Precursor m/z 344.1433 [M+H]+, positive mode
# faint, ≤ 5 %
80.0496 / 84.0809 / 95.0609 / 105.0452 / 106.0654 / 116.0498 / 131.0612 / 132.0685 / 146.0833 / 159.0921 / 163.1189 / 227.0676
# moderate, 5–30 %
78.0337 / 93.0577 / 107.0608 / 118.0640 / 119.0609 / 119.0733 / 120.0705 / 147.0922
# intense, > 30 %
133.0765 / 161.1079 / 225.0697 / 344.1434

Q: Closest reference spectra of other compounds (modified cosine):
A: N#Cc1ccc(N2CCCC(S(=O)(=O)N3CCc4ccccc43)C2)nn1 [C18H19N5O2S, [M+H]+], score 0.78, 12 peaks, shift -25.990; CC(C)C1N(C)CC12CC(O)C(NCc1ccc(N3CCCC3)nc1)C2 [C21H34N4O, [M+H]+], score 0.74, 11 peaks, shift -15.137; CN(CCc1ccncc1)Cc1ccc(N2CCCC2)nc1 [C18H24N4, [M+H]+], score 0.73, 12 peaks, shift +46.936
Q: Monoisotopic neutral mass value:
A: 343.1354
Q: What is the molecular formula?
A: C18H21N3O2S
Q: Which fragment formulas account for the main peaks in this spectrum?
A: 161.1079 C10H13N2+, 133.0765 C8H9N2+, 107.0608 C6H7N2+
Q: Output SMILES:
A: C1CCN(c2ccccn2)CC1S(=O)(=O)N1CCc2ccccc21
Q: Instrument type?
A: Bruker timsTOF Pro 2
Q: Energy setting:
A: 20/40/60 eV combined
Q: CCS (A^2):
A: 174.4
